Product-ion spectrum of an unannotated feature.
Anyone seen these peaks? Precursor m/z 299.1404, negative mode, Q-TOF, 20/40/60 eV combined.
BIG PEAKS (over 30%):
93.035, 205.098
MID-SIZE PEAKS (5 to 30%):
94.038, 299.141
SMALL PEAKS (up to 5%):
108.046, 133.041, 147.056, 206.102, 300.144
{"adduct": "[M-H]-", "precursor_ion": "C17H19N2O3-", "fragments": "205.098 C11H13N2O2-; 133.041 C7H5N2O-; 108.046 C6H6NO-; 93.035 C6H5O-", "formula": "C17H20N2O3", "rdbe": "9", "groups": "amide, benzene ring, pyridine", "smiles": "O=c1cc(C)[nH]cc1C(=O)NCC(CC)Oc1ccccc1"}
